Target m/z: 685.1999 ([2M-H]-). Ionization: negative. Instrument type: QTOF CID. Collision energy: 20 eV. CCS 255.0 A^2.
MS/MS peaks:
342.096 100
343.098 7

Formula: C16H16F3NO4
Fragments: 342.096 C16H15F3NO4-
